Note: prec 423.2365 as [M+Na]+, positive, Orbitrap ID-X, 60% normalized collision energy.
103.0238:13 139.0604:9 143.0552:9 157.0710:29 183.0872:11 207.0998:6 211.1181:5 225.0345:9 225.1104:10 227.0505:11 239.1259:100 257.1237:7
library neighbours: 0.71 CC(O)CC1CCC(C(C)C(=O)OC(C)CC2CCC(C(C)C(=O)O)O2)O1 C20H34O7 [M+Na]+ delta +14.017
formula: C21H36O7
fragments: 239.1259 C11H20NaO4+; 225.1104 C10H18NaO4+; 207.0998 C10H16NaO3+
class: Dicarboxylic acids and derivatives
np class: Polyketides > Polyethers
groups: carboxylic acid, ester, alcohol
name: Bonactin
smiles: CCC(O)CC1CCC(C(C)C(=O)OC(C)CC2CCC(C(C)C(=O)O)O2)O1
main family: Streptomycetaceae
